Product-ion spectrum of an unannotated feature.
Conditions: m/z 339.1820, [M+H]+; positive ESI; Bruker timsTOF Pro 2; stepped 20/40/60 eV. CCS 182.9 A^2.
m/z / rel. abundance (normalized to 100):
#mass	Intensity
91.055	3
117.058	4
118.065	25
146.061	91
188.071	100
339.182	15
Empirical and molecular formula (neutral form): C19H22N4O2. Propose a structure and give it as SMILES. CC(=O)N1CCc2cc(C(=O)N3CCCC(n4cccn4)C3)ccc21.
